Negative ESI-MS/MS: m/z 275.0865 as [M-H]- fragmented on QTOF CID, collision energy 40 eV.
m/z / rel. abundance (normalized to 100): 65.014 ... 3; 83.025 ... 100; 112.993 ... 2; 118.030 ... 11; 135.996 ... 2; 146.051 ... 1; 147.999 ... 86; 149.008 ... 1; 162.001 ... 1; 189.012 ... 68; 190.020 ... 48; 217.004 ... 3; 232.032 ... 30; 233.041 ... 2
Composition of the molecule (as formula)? C14H16N2O2S. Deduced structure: CCCOc1ccc(-c2csc(NC(C)=O)n2)cc1.
